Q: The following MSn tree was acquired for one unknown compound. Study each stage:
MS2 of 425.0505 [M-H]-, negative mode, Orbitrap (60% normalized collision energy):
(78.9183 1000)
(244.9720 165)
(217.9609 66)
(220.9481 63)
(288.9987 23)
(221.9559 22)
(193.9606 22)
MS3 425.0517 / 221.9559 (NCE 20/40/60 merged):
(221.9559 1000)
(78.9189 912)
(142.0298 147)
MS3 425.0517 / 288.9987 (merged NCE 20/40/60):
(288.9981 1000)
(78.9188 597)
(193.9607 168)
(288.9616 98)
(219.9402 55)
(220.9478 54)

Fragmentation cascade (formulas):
C21H18BrN2O3-, minus C12H13NO2 gives C9H5BrNO-
C21H18BrN2O3-, minus C8H8O2 gives C13H10BrN2O-
{"formula": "C21H19BrN2O3", "smiles": "O=C(c1c[nH]c2ccc(Br)cc12)C1CCCN1C(=O)OCc1ccccc1"}
